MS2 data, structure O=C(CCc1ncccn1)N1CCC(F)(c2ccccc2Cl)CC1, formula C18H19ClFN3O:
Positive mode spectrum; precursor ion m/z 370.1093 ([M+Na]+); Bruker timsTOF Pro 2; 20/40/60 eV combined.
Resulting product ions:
109.0439/100
148.0561/92
350.1050/71
